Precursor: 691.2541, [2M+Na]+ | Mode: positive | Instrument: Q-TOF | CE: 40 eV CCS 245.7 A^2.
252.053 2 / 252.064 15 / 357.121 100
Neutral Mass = 334.1317
Formula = C20H18N2O3
Fragments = 357.121 C20H18N2NaO3+; 252.064 C13H11NNaO3+
Smiles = c1(C(=O)OC(C)c2ccccn2)nc(-c2ccccc2)oc1C1CC1
Name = 1-(pyridin-2-yl)ethyl 5-cyclopropyl-2-phenyl-1,3-oxazole-4-carboxylate
